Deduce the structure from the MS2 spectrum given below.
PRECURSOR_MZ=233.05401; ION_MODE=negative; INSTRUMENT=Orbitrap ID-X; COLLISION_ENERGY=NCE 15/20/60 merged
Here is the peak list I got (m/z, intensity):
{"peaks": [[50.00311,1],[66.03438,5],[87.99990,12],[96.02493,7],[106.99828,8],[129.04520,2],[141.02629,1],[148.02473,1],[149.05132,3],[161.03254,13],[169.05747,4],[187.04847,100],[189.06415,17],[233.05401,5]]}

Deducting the [M-H]- adduct from the precursor gives 233.05401 + 1.0073 = 234.0613 Da.
Filtering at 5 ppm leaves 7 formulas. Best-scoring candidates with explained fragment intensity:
C7H6N8O2 -0.4 ppm, 79%
C9H9F3N2O2 -1.4 ppm, 99%
C12H8F2N2O +3.5 ppm, 20%
C10H13F2O2P -3.6 ppm, 80%
We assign C9H9F3N2O2, which fits the MS/MS peaks best (-1.4 ppm; RDBE = 5).
Fragment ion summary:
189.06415 C8H8F3N2-, loss of carbon dioxide (CO2)
187.04847 C8H6F3N2-, loss of formic acid (or H2O + CO) (CH2O2)
169.05747 C8H7F2N2-, loss of CHFO2
161.03254 C6H4F3N2-, loss of C3H4O2
Possible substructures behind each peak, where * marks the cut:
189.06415 *c1c(C(F)(F)F)nc2n1CCCC2
187.04847 *c1c(C(F)(F)F)nc2n1CCCC2
Identified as O=C(O)c1c(C(F)(F)F)nc2n1CCCC2 (molecular formula C9H9F3N2O2).
